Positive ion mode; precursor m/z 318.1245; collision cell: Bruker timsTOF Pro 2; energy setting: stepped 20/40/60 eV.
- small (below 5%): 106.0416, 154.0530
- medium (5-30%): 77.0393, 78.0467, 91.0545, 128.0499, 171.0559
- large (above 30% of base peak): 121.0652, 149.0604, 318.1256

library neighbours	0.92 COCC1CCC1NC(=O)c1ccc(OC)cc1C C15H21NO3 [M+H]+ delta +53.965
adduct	[M+H]+
formula	C19H15N3O2
fragments	171.0559 C10H7N2O+; 128.0499 C9H6N+; 121.0652 C8H9O+; 91.0545 C7H7+; 78.0467 C6H6+; 77.0393 C6H5+
diagnostic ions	77.0393 = phenyl
smiles	c1cc2ccccc2c(-c2noc(-c3ccc(OC)cc3C)n2)n1
